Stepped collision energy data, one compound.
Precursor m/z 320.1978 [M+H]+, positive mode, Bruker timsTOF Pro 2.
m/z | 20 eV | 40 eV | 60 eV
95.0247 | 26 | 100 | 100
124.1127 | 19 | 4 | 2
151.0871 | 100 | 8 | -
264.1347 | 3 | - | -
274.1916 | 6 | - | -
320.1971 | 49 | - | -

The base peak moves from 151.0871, C8H11N2O+, at the lowest energy to 95.0247, C4H3N2O+, at the highest.
- Interpreted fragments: 151.0871 C8H11N2O+, 124.1127 C8H14N+, 95.0247 C4H3N2O+
- What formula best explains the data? C17H25N3O3
- Enter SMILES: CC(C)(C)n1cc(C(=O)N2C(C(=O)O)CC3CCCCC32)cn1
- Which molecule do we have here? 1-(1-tert-butyl-1H-pyrazole-4-carbonyl)-octahydro-1H-indole-2-carboxylic acid
